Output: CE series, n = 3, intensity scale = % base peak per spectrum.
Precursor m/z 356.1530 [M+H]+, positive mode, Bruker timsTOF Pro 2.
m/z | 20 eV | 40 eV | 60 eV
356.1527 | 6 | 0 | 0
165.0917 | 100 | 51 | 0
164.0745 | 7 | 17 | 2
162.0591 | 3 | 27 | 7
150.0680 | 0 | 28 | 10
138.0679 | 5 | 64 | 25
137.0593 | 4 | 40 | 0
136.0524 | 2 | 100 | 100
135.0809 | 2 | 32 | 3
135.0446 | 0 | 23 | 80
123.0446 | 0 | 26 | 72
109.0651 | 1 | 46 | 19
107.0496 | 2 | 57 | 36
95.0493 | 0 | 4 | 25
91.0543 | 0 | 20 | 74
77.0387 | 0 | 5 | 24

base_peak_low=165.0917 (C10H13O2+); base_peak_high=136.0524 (C8H8O2+)
FRAGMENTS: 165.0917 C10H13O2+, 164.0745 C6H14NO2S+, 162.0591 C6H12NO2S+, 150.0680 C9H10O2+, 138.0679 C8H10O2+, 136.0524 C8H8O2+, 135.0809 C9H11O+, 135.0446 C8H7O2+
FORMULA: C17H25NO5S
SMILES: CCN(C(=O)C(C)Oc1ccc(C)cc1OC)C1CCS(=O)(=O)C1
NAME: N-(1,1-dioxo-1lambda6-thiolan-3-yl)-N-ethyl-2-(2-methoxy-4-methylphenoxy)propanamide
